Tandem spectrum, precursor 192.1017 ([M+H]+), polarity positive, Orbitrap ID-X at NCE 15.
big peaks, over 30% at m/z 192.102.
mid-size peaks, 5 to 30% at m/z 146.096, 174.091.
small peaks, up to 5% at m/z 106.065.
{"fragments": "174.091 C11H12NO+; 146.096 C10H12N+", "neutral_losses": "H2O (water) to 174.091, CH2O2 (formic acid (or H2O + CO)) to 146.096", "formula": "C11H13NO2", "rdbe": "6", "groups": "carboxylic acid, aniline nitrogen, benzene ring, pyrrolidine", "smiles": "C1CC(C(=O)O)CN1c1ccccc1"}
